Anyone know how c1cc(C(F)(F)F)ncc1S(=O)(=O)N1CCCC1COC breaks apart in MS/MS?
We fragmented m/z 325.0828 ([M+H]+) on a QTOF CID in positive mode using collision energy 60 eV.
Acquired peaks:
intense (above 30% of base peak) at m/z 75.0043,82.0654 [C5H8N+],96.0249,101.0204,126.0155 [C6H2F2N+],127.0233,128.0311 [C6H4F2N+],146.0220 [C6H3F3N+],147.0289.
moderate (5-30%) at m/z 116.0315,136.0373,144.0263.
Ion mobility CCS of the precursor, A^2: 163.7
